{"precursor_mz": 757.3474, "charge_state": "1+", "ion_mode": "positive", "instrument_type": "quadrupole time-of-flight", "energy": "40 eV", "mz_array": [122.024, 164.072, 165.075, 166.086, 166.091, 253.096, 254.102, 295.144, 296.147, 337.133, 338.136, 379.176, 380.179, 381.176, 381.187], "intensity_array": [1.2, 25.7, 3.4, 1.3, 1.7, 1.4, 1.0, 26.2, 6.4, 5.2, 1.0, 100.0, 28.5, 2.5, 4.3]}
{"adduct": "[2M+H]+", "formula": "C21H22N4O3", "groups": "amide, benzene ring, pyridine", "smiles": "Cc1nnc(C2Cc3ccccc3CN2C(=O)c2cncc(OC(C)C)c2)o1"}
